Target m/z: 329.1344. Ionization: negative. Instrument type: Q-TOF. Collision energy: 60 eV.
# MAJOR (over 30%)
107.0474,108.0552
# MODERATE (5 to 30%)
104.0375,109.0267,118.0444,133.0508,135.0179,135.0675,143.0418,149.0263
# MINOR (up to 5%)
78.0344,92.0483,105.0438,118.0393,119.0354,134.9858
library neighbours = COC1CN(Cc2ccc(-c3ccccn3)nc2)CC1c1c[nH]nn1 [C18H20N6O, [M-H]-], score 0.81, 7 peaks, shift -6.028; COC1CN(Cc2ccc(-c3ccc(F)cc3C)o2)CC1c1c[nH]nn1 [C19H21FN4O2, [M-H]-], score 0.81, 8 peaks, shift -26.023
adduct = [M-H]-
formula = C13H17F3N6O
fragments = 135.0179 C4H2F3N2-, 133.0508 C6H5N4-, 108.0552 C5H6N3-
smiles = COC1CN(Cc2cc(C(F)(F)F)nn2C)CC1c1c[nH]nn1
